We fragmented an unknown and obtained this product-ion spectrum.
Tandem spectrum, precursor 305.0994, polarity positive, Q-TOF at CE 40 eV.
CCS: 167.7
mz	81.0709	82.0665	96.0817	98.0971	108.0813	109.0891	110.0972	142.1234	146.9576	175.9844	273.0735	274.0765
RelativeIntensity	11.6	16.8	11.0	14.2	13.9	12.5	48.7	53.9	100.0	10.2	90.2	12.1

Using [M+H]+, the arithmetic 305.0994 - 1.0073 gives 304.0921 Da for M.
Formula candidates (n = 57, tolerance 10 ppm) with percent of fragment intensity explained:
C10H20ClF2N2O2P +0.7 ppm, 86%
C8H17FN2O9 +1.0 ppm, 68%
C12H20N2O3S2 +1.9 ppm, 90%
C8H16F3N4O3P +3.0 ppm, 64%
Most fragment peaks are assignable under C12H20N2O3S2, so it is kept (+1.9 ppm, RDBE 4).
Annotated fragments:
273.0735 C11H17N2O2S2+, loss of methanol (CH4O)
146.9576 C4H3O2S2+, loss of C8H18N2O
142.1234 C8H16NO+, loss of C4H5NO2S2
110.0972 C7H12N+, loss of C5H9NO3S2
108.0813 C7H10N+, loss of C5H11NO3S2
98.0971 C6H12N+, loss of C6H9NO3S2
82.0665 C5H8N+, loss of C7H13NO3S2
Structure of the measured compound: N-{[4-(methoxymethyl)piperidin-4-yl]methyl}thiophene-2-sulfonamide, C12H20N2O3S2, COCC1(CNS(=O)(=O)c2cccs2)CCNCC1.
